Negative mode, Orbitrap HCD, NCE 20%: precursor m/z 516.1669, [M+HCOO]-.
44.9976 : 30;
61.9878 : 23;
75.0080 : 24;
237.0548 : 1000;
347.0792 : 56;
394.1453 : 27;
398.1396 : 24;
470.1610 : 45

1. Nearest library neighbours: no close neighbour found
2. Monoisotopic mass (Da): 471.1682
3. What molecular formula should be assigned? C28H25NO6
4. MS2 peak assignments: 470.1610 C28H24NO6-; 237.0548 C15H9O3-
5. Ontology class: Neoflavonoids
6. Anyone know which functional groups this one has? ester, amide, methoxy, benzene ring
7. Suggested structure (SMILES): c1ccc(-c2cc(=O)oc3cc(OC(C)C(=O)NC(Cc4ccccc4)C(=O)OC)ccc23)cc1
8. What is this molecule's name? EiM07-19709
